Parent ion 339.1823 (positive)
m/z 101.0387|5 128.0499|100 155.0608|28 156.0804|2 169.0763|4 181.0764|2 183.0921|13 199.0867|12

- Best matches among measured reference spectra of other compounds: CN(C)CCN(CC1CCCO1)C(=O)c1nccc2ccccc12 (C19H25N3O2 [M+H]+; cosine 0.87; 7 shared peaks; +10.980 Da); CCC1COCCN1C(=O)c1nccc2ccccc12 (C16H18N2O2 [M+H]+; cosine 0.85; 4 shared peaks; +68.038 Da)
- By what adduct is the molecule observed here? [M+H]+
- Which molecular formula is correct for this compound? C19H22N4O2
- Precursor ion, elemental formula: C19H23N4O2+
- Write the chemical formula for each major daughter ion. 199.0867 C12H11N2O+; 183.0921 C12H11N2+; 169.0763 C11H9N2+; 155.0608 C10H7N2+; 128.0499 C9H6N+
- Double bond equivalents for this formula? 11
- Functional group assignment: amide, tertiary amine, nitrile, benzene ring, pyridine, morpholine
- Assigned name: N-(2-cyanoethyl)-N-[2-(morpholin-4-yl)ethyl]isoquinoline-1-carboxamide
- Annotation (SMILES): N#CCCN(CCN1CCOCC1)C(=O)c1nccc2ccccc12
- Instrument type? Bruker timsTOF Pro 2
- Energy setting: 60 eV
- CCS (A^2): 180.1
